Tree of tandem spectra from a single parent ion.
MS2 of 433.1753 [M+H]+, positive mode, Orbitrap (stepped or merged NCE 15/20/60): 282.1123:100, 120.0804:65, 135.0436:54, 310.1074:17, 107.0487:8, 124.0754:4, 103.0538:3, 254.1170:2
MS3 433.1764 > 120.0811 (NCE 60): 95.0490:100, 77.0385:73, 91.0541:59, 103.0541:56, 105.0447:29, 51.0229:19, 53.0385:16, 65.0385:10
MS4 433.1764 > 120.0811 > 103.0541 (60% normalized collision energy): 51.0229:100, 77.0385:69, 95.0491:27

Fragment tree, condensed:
C25H25N2O5+ -(C17H15NO5)-> C8H10N+ -(H3N)-> C8H7+
1. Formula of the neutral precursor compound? C25H24N2O5
2. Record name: EiM08-08788
3. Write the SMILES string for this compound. COc1cccc(NC(=O)C(Cc2ccccc2)NC(=O)C2COc3ccccc3O2)c1
